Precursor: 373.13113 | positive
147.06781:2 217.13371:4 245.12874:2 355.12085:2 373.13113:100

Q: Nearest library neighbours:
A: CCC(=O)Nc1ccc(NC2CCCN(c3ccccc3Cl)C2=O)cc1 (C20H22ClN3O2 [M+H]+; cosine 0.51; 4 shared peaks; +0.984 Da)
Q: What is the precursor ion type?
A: [M+H]+
Q: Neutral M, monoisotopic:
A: 372.1241
Q: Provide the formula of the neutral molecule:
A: C20H21ClN2O3
Q: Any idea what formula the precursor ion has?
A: C20H22ClN2O3+
Q: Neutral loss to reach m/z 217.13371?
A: C7H5ClO2
Q: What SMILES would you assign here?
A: Cc1ccc(NC(=O)COc2ccc(Cl)cc2)cc1N1CCCCC1=O
Q: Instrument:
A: Orbitrap ID-X
Q: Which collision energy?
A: NCE 20%
